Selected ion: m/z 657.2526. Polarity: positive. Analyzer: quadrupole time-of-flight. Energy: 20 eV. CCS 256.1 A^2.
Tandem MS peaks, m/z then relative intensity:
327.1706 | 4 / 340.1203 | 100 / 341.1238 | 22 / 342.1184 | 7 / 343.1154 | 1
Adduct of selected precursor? [2M+Na]+. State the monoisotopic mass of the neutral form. 317.1310. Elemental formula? C15H19N5OS. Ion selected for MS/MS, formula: C30H38N10NaO2S2+. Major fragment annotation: 340.1203 C15H19N5NaOS+. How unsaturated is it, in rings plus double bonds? 9.
